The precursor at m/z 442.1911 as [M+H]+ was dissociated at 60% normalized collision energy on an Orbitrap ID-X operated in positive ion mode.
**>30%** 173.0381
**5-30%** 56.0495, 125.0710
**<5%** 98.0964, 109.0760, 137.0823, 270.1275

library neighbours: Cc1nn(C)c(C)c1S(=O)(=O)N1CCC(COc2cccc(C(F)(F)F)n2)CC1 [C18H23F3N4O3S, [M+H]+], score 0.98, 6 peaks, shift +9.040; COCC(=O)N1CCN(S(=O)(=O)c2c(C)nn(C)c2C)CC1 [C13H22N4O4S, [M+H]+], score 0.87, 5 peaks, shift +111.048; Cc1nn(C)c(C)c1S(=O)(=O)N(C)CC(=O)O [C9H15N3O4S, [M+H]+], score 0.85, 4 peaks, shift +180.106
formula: C22H27N5O3S
fragments: 173.0381 C6H9N2O2S+; 109.0760 C6H9N2+; 56.0495 C3H6N+
smiles: C(Oc1cc(-c2ccccc2)ncn1)C1CCN(S(=O)(=O)c2c(C)nn(C)c2C)CC1
